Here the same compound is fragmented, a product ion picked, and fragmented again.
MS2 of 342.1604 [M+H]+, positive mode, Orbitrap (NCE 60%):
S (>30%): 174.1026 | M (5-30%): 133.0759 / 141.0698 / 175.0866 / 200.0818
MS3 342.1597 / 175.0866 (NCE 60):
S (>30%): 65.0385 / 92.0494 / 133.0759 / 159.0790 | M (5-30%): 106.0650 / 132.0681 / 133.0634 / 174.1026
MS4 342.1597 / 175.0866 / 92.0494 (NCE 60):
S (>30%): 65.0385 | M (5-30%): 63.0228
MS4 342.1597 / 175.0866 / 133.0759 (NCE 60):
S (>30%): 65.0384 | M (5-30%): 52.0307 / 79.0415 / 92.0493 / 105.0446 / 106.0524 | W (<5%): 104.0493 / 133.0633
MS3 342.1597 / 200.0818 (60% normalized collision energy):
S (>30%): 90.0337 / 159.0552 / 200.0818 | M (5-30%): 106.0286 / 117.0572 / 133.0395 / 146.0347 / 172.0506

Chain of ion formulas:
C22H20N3O+, minus C11H10 gives C11H10N3O+
formula: C22H19N3O
smiles: Cc1nc2ccc(NC(=O)Cc3cccc4ccccc34)cc2nc1C
name: N-(2,3-dimethyl-6-quinoxalinyl)-2-(1-naphthyl)acetamide
